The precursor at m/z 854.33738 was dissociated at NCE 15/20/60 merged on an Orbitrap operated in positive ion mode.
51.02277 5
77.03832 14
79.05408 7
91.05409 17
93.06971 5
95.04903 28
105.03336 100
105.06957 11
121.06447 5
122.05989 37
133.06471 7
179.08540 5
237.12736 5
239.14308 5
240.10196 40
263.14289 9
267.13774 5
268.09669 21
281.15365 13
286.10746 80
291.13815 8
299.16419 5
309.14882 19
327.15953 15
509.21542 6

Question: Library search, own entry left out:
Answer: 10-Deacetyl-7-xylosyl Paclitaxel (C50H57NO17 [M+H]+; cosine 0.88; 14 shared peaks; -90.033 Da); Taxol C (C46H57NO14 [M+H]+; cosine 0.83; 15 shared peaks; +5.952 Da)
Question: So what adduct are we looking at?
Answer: [M+H]+
Question: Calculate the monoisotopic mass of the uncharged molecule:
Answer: 853.3310
Question: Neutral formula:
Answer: C47H51NO14
Question: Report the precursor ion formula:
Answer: C47H52NO14+
Question: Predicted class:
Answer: Prenol lipids / Diterpenoids
Question: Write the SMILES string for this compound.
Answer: CC(=O)OC1C(=O)C2(C)C(O)CC3OCC3(OC(C)=O)C2C(OC(=O)c2ccccc2)C2(O)CC(OC(=O)C(O)C(NC(=O)c3ccccc3)c3ccccc3)C(C)=C1C2(C)C
Question: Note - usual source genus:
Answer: Taxus
